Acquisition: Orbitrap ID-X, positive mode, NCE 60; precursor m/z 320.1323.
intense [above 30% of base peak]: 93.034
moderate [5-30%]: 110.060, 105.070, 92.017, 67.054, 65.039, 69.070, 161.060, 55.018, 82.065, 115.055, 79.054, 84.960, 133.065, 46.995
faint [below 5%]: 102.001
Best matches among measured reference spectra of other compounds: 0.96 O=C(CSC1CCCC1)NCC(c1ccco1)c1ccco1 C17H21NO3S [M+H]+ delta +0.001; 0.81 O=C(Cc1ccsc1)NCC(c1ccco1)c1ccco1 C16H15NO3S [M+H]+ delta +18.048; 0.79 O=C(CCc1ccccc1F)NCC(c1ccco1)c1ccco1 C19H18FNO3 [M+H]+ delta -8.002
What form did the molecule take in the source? [M+H]+
Possible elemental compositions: C10H21N7OS2 (+0.4 ppm), C7H17ClF3N9 (+0.8 ppm), C15H15F2N5O (+1.7 ppm), C17H21NO3S (+2.5 ppm), C11H23F2NO5S (-4.6 ppm); 16 CHNOPSFCl formulas within 5 ppm
Formula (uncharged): C17H21NO3S
Compute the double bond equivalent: 8
Putative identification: N-((1-(5-(1-hydroxyethyl)thiophen-2-yl)cyclopentyl)methyl)furan-2-carboxamide
Deduced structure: C1(CNC(=O)c2ccco2)(c2ccc(C(C)O)s2)CCCC1
